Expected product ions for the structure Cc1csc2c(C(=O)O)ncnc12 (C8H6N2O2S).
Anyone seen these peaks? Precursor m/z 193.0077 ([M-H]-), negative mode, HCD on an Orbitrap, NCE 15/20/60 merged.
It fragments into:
81.975 36
122.006 9
149.017 100 C7H5N2S-
193.007 15 C8H5N2O2S-
